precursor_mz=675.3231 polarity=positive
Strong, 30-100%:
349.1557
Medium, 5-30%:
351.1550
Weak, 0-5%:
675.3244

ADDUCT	[2M+Na]+
FORMULA	C16H26N2O3S
INSTRUMENT	Bruker timsTOF Pro 2
COLLISION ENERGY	stepped 20/40/60 eV
CCS	256.0
